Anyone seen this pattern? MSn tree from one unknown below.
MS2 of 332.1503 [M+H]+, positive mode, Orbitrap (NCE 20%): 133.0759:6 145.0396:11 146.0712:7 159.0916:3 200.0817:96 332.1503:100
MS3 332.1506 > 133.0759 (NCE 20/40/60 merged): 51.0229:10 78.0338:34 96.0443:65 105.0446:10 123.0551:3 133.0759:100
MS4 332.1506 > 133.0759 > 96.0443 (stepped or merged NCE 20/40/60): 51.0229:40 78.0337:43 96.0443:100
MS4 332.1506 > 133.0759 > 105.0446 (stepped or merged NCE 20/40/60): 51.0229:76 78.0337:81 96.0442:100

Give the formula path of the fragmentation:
C19H18N5O+ -(C11H9N3O)-> C8H9N2+ -(C2H4)-> C6H5N2+
1. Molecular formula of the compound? C19H17N5O
2. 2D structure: Cc1nc2ccccc2n1C1CN(c2cc(=O)n3ccccc3n2)C1
